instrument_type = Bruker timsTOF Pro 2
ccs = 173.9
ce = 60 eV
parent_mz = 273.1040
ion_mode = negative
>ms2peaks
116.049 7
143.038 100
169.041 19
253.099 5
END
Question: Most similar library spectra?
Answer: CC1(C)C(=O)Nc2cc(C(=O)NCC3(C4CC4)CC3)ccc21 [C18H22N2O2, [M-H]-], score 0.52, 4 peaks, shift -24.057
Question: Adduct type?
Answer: [M-H]-
Question: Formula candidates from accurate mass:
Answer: C15H15FN2O2 (-1.7 ppm), C6H17F2N6O2P (-2.2 ppm), C12H16F2N2O3 (-5.9 ppm), C9H20ClFN2O4 (+6.3 ppm), C15H18N2OS (-9.9 ppm); 25 CHNOPSFCl formulas within 10 ppm
Question: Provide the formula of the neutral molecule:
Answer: C15H15FN2O2
Question: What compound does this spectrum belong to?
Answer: 4-(3-fluoropiperidine-1-carbonyl)-1,2-dihydroisoquinolin-1-one
Question: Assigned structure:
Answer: O=C(c1c[nH]c(=O)c2ccccc12)N1CCCC(F)C1
